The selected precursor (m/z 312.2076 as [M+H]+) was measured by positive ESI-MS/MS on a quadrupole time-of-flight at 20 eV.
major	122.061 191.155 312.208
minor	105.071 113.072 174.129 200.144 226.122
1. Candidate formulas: C19H25N3O (+1.8 ppm), C9H23F2N9O (+3.1 ppm), C9H26FN9S (-4.1 ppm), C18H30ClNO (-4.1 ppm); 16 CHNOPSFCl formulas within 10 ppm
2. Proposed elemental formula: C19H25N3O
3. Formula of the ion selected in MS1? C19H26N3O+
4. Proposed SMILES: Cc1ccc(CN2CCC(NC(=O)c3cc(C)[nH]c3C)C2)cc1
5. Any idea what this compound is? 2,5-dimethyl-N-{1-[(4-methylphenyl)methyl]pyrrolidin-3-yl}-1H-pyrrole-3-carboxamide
